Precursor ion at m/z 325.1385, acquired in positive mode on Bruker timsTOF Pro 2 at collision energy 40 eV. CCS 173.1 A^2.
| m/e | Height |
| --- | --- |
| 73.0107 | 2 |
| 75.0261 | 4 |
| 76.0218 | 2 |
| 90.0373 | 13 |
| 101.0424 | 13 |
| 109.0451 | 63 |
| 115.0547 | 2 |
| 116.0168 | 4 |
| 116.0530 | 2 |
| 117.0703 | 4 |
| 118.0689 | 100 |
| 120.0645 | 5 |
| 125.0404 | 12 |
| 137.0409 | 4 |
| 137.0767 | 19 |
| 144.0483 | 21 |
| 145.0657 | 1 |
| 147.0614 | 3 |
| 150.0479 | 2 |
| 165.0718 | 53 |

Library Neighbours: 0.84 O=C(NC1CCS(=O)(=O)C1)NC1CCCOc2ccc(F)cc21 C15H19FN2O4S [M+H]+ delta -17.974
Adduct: [M+H]+
Formula: C16H21FN2O2S
Fragments: 165.0718 C10H10FO+; 118.0689 C5H12NS+; 109.0451 C7H6F+
Diagnostic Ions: 109.0451 = fluorobenzyl
Rdbe: 7
Smiles: C1CCN(C(=O)NC2CCCOc3ccc(F)cc32)CCS1
